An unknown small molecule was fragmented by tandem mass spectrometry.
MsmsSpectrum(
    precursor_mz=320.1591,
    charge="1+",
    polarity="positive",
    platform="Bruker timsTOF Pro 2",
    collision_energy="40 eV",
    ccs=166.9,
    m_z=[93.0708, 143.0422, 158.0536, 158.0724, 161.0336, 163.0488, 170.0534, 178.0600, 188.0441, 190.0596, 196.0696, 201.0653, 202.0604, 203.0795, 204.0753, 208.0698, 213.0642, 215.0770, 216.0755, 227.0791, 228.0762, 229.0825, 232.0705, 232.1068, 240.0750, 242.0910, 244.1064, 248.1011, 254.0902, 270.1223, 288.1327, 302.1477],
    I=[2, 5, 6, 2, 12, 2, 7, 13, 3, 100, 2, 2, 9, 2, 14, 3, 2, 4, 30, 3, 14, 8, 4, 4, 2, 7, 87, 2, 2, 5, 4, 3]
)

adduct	[M+H]+
formula	C14H20F3N3O2
smiles	COCC1CN(c2nc(C)cc(C(F)(F)F)n2)CC(C)(C)O1
